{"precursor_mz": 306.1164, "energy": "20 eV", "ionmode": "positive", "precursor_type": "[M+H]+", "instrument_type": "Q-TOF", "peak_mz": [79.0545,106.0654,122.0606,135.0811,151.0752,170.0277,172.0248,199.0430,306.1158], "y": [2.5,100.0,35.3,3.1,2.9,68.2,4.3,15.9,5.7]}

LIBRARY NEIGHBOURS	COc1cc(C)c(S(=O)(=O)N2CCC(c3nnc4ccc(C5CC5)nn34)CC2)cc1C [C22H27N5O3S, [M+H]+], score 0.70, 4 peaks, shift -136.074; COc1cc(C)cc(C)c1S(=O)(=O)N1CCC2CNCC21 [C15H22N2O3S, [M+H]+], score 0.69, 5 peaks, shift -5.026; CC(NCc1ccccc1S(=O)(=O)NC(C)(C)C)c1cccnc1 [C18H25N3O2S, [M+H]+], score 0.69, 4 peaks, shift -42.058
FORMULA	C16H19NO3S
SMILES	COc1cc(C)c(C)cc1S(=O)(=O)Nc1ccc(C)cc1
